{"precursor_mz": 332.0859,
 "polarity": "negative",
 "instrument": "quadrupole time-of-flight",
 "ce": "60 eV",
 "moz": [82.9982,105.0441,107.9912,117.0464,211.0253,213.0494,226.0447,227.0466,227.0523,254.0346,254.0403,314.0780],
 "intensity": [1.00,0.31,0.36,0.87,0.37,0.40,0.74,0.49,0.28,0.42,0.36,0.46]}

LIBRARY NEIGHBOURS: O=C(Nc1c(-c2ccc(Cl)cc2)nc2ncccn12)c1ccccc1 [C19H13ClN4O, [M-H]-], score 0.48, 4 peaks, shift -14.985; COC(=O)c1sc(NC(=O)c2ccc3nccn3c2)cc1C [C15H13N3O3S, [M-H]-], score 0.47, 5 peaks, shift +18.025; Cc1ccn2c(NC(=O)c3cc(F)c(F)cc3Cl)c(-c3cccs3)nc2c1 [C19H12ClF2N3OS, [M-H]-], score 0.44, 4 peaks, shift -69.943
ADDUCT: [M-H]-
NEUTRAL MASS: 333.0936
FORMULA: C19H15N3OS
PRECURSOR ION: C19H14N3OS-
RDBE: 14
SMILES: Cc1ccc2nc(-c3cccs3)c(NC(=O)c3ccccc3)n2c1
